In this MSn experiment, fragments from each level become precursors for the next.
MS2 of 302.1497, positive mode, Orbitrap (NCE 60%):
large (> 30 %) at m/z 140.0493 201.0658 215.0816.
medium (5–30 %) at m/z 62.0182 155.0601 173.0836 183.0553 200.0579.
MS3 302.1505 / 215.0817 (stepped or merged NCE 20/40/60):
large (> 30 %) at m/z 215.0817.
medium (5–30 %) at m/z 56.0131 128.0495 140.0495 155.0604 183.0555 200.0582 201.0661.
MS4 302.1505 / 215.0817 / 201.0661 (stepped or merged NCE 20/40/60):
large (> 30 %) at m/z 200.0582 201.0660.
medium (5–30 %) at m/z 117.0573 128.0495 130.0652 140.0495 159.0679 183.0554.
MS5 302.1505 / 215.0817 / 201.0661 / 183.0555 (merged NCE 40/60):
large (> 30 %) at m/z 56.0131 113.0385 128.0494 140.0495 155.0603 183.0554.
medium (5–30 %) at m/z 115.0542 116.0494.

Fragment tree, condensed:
C16H20N3O3+, minus C4H9NO gives C12H11N2O2+, minus CH2 gives C11H9N2O2+, minus H2O gives C11H7N2O+
1. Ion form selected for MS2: [M+H]+
2. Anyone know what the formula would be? C16H19N3O3
3. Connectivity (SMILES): COc1cc(CNC(=O)N2CCOCC2)c2ccccc2n1
